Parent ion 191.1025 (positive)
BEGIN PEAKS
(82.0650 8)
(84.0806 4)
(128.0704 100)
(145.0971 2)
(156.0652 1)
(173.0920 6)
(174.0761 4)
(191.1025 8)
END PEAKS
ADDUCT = [M+H]+
FORMULA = C7H14N2O4
NEUTRAL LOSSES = H2O (water) to 173.0920
RDBE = 2
NP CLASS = Amino acids and Peptides / Small peptides / Aminoacids
SMILES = C(CCC(N)C(=O)O)C(N)C(=O)O
NAME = 2,6-Diaminopimelic acid
INSTRUMENT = Orbitrap ID-X
COLLISION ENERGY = NCE 20
